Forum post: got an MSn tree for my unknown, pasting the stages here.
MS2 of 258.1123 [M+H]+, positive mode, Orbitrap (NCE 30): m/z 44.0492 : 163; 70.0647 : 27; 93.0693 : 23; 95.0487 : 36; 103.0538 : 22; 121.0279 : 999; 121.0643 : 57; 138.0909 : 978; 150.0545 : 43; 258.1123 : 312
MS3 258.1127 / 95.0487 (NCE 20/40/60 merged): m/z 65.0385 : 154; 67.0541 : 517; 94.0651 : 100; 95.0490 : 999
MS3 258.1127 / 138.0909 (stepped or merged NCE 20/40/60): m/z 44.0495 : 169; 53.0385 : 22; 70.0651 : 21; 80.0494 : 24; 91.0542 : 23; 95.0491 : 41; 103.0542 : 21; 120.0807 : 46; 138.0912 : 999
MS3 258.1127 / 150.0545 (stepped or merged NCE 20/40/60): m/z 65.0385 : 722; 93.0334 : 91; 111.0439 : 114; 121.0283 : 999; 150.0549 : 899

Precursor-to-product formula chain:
C15H16NO3+, minus C9H9NO2 gives C6H7O+
C15H16NO3+, minus C7H4O2 gives C8H12NO+
C15H16NO3+, minus C7H8O gives C8H8NO2+
1. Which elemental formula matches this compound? C15H15NO3
2. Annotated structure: O=C(c1ccccc1O)N1CCC(c2ccco2)C1
